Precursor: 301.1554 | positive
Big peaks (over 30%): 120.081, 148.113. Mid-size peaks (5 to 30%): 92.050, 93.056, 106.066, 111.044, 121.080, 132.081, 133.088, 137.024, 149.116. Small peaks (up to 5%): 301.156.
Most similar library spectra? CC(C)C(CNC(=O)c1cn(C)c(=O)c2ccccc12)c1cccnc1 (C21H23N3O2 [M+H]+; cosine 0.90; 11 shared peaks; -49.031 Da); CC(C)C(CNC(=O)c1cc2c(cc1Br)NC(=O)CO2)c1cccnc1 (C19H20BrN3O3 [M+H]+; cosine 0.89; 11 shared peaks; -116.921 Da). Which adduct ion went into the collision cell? [M+H]+. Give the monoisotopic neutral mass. 300.1474. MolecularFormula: C17H20N2O3. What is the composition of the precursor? C17H21N2O3+. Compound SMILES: CC(C)C(CNC(=O)c1cc(O)cc(O)c1)c1cccnc1. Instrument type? Bruker timsTOF Pro 2. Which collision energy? 40 eV. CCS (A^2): 176.6.
